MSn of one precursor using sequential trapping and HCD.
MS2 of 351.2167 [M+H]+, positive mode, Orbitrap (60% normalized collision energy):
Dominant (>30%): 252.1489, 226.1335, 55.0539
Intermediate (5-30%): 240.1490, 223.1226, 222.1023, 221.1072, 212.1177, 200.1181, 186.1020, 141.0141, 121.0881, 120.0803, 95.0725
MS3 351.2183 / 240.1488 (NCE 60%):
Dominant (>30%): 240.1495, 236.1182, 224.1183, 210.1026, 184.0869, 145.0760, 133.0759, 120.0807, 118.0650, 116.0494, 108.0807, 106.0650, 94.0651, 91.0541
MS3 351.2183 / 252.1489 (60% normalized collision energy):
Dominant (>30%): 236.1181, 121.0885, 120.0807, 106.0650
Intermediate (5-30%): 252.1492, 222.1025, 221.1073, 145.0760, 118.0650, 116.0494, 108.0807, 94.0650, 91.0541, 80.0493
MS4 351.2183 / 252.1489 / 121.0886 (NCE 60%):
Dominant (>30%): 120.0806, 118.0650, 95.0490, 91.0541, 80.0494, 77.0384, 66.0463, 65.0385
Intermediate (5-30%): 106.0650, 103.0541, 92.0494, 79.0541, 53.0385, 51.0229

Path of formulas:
C21H27N4O+, minus C6H9NO gives C15H18N3+
C21H27N4O+, minus C5H9NO gives C16H18N3+, minus C8H7N2 gives C8H11N+
What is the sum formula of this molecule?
C21H26N4O
Resolved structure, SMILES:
Cc1ccccc1Nc1nccc(C2CCCN(C(=O)C3CCC3)C2)n1
